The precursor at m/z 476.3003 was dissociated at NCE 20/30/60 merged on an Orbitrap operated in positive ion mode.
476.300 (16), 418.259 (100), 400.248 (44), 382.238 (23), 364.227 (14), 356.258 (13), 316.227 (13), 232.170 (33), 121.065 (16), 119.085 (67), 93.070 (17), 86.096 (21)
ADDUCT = [M+H]+
CANDIDATE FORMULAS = C27H41NO6 (-0.8 ppm), C20H41N7O4S (-2.2 ppm), C16H43ClN9O3P (+3.2 ppm); 40 CHNOPSFCl formulas within 5 ppm
FORMULA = C27H41NO6
FRAGMENTS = 418.259 C24H36NO5+, 400.248 C24H34NO4+, 382.238 C24H32NO3+
CLASS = Macrolides and analogues
SMILES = CC1=CC2C=C(C)C(C)C3C(CC(C)C)NC(=O)C23OC(=O)CC2OC(C)(C)OC2C(O)CC1
